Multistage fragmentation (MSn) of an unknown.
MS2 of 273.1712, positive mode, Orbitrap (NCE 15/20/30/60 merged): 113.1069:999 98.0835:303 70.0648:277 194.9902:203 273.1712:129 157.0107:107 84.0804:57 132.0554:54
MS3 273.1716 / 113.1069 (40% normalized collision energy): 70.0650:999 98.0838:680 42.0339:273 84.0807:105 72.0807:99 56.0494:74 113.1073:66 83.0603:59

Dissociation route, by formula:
C15H21N4O+, minus C9H8N2O gives C6H13N2+
{"adduct": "[M+H]+", "formula": "C15H20N4O", "smiles": "CC1CN(Cc2nc(Cc3ccccc3)no2)CCN1"}
